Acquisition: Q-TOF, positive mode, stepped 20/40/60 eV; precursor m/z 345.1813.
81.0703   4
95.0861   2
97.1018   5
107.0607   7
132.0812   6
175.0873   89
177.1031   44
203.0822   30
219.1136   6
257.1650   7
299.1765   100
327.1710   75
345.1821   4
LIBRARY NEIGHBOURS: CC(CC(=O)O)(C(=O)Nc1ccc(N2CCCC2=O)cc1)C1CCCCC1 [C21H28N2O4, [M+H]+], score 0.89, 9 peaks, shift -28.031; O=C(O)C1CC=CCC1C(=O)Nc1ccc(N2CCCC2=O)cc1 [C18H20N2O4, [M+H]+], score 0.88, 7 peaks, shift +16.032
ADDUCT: [M+H]+
CANDIDATE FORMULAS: C19H24N2O4 (+1.2 ppm), C12H21F5N6 (-2.2 ppm), C18H29ClO4 (-4.1 ppm), C9H26Cl2N10 (+6.2 ppm); 51 CHNOPSFCl formulas within 10 ppm
FORMULA: C19H24N2O4
PRECURSOR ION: C19H25N2O4+
FRAGMENTS: 327.1710 C19H23N2O3+; 299.1765 C18H23N2O2+; 203.0822 C11H11N2O2+; 177.1031 C10H13N2O+; 175.0873 C10H11N2O+
NEUTRAL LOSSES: H2O (water) to 327.1710, CH2O2 (formic acid (or H2O + CO)) to 299.1765
GROUPS: carboxylic acid; amide; lactam; benzene ring
SMILES: O=C(CC1(C(=O)O)CCCCC1)Nc1ccc(N2CCCC2=O)cc1
